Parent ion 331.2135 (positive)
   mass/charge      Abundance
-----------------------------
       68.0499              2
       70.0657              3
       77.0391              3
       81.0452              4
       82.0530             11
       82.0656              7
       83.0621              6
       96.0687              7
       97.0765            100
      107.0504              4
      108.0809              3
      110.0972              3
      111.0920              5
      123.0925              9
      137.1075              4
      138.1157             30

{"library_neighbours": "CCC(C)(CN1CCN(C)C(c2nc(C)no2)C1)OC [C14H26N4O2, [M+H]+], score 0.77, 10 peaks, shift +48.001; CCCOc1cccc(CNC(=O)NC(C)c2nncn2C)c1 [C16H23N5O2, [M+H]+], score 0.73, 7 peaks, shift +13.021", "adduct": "[M+H]+", "formula": "C18H26N4O2", "fragments": "138.1157 C8H14N2+, 123.0925 C7H11N2+, 111.0920 C6H11N2+, 97.0765 C5H9N2+, 96.0687 C5H8N2+, 83.0621 C4H7N2+, 82.0656 C5H8N+, 82.0530 C4H6N2+", "diagnostic_ions": "77.0391 = phenyl", "rdbe": "8", "smiles": "Cc1noc(C2CN(CC(C)(C)Oc3ccccc3)CCN2C)n1", "instrument": "Bruker timsTOF Pro 2", "collision_energy": "60 eV", "ccs": "175.3"}
